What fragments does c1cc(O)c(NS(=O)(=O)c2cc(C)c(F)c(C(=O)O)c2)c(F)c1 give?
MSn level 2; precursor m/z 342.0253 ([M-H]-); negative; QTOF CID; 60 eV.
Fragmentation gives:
[(63.9633;0.05) (89.0399;0.22) (109.0463;1.00) (125.0410;0.06) (126.0349;0.04) (173.0086;0.02)]
CCS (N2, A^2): 158.8
